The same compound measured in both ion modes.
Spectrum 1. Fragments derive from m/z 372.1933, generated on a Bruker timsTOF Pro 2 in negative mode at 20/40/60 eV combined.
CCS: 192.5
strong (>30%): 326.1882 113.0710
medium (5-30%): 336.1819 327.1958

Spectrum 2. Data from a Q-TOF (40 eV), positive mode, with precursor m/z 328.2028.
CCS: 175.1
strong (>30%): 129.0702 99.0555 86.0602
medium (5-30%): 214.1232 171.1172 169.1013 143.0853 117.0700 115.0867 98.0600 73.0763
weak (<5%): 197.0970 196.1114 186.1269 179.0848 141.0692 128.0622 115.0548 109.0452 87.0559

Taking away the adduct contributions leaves 327.1951 from 372.1933 as [M+HCOO]-, 327.1955 from 328.2028 as [M+H]+.
formula	C19H25N3O2
fragments	from the [M+H]+ precursor, 129.0702 C10H9+, 115.0867 C5H11N2O+, 99.0555 C4H7N2O+, 86.0602 C4H8NO+, 73.0763 C3H9N2+
smiles	O=C1CCN(C(=O)NCC2CC23CCCc2ccccc23)CCN1
